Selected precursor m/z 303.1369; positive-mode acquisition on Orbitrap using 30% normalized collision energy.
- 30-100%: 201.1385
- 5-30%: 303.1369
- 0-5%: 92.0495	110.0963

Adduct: [M+H]+
Neutral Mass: 302.1298
Candidate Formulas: C16H19ClN4 (-0.7 ppm), C8H23ClN6O2S (+1.5 ppm), C13H20ClFN4O (-4.4 ppm), C13H25ClF2OS (+4.5 ppm); 19 CHNOPSFCl formulas within 5 ppm
Formula: C16H19ClN4
Precursor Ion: C16H20ClN4+
Smiles: Clc1cnn(C2CC3CCC(C2)N3Cc2cccnc2)c1
